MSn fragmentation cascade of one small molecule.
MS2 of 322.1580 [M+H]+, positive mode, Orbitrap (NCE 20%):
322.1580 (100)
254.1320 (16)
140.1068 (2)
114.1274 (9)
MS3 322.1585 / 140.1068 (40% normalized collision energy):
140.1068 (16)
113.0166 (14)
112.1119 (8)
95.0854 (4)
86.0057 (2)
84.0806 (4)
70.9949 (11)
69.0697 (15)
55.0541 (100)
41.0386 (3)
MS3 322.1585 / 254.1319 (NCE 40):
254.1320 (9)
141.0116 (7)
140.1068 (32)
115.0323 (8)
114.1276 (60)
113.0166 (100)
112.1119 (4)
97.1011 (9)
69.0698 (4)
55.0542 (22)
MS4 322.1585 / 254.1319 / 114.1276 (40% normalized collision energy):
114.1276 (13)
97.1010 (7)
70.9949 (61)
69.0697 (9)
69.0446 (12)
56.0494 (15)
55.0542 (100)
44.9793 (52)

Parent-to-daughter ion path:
C16H24N3O2S+, minus C8H10N2OS gives C8H14NO+
C16H24N3O2S+, minus C4H4O gives C12H20N3OS+, minus C5H4N2OS gives C7H16N+
Q: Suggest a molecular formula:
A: C16H23N3O2S
Q: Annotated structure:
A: CCC1CCCCN1C(=O)Cc1csc(NC(=O)C2CC2)n1
